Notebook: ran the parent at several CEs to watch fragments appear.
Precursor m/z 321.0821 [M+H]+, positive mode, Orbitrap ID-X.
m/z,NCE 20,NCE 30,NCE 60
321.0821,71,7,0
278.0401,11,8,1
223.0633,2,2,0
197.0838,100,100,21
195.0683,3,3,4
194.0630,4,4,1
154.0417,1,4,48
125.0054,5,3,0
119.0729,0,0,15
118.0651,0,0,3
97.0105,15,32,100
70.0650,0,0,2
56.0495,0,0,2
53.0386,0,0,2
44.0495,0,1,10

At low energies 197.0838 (C10H14ClN2+) dominates the spectrum; 97.0105 (C5H5S+) does so at high energies.
{"fragments": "278.0401 C14H13ClNOS+, 197.0838 C10H14ClN2+, 154.0417 C8H9ClN+, 119.0729 C8H9N+, 97.0105 C5H5S+, 44.0495 C2H6N+", "formula": "C16H17ClN2OS", "name": "1-(3-chlorophenyl)-4-(2-thienylacetyl)piperazine", "smiles": "O=C(Cc1cccs1)N1CCN(c2cccc(Cl)c2)CC1"}
